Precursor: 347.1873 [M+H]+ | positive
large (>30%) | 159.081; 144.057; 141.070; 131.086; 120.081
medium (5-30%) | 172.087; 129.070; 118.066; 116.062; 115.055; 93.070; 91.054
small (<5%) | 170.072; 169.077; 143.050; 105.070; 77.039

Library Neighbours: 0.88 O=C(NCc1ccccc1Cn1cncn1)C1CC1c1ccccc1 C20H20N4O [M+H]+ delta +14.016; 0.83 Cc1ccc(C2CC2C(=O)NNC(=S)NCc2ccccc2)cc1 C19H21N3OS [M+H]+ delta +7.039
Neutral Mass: 346.1794
Formula: C21H22N4O
Precursor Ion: C21H23N4O+
Name: 2-(2-methylphenyl)-N-({2-[(1H-1,2,4-triazol-1-yl)methyl]phenyl}methyl)cyclopropane-1-carboxamide
Smiles: Cc1ccccc1C1CC1C(=O)NCc1ccccc1Cn1cncn1
Instrument: Bruker timsTOF Pro 2
Collision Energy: 40 eV
Ccs: 187.7
